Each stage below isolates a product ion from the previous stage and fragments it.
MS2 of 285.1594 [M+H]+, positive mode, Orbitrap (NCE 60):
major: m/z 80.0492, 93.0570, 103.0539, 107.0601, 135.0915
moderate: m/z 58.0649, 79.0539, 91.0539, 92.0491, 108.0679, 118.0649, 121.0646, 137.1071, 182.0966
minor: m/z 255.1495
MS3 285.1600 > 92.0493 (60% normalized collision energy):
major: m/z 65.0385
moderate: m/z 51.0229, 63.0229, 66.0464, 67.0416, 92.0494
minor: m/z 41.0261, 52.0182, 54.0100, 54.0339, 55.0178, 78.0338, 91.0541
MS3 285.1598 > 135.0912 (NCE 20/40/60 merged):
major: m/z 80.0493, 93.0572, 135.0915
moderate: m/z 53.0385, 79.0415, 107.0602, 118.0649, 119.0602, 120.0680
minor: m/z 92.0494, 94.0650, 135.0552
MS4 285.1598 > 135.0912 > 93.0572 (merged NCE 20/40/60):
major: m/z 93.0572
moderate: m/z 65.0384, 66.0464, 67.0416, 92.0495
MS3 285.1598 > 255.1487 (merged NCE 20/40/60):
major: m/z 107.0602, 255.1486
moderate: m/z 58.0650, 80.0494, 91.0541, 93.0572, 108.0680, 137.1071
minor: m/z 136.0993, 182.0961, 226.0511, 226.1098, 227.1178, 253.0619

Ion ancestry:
C17H21N2O2+ -(C11H15NO2)-> C6H6N+
C17H21N2O2+ -(C9H10O2)-> C8H11N2+ -(C2H4N)-> C6H7N+
C17H21N2O2+ -(CH2O)-> C16H19N2O+
{"formula": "C17H20N2O2", "class": "Benzenoids > Benzene and substituted derivatives > Phenylacetamides", "smiles": "OCC(C(=O)N(CC)Cc1ccncc1)c1ccccc1", "name": "tropicamide"}
